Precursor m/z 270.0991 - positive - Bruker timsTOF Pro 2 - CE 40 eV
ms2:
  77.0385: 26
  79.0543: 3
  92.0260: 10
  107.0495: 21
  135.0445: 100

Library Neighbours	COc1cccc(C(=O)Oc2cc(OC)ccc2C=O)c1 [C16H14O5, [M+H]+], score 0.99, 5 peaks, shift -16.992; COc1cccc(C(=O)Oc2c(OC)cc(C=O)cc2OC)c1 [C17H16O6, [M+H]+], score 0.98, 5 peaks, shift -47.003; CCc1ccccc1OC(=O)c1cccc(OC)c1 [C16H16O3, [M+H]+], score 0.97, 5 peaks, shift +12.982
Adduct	[M+H]+
Neutral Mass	269.0913
Formula	C13H11N5O2
Precursor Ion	C13H12N5O2+
Fragments	135.0445 C8H7O2+; 107.0495 C7H7O+; 77.0385 C6H5+
Smiles	COc1ccc(C(=O)Nc2ccnc3ncnn23)cc1
